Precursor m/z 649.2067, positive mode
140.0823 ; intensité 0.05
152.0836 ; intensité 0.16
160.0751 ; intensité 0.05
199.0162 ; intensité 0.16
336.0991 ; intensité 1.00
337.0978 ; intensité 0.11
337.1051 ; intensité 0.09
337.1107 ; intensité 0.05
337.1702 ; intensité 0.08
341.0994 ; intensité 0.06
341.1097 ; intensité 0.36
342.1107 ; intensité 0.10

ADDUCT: [2M+Na]+
FORMULA: C13H19N3O4S
SMILES: N1(S(=O)(=O)NCC2CCC(=O)N2)CCCC1c1ccco1
NAME: 2-(furan-2-yl)-N-[(5-oxopyrrolidin-2-yl)methyl]pyrrolidine-1-sulfonamide
INSTRUMENT: Bruker timsTOF Pro 2
COLLISION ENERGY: 20/40/60 eV combined
CCS: 235.2
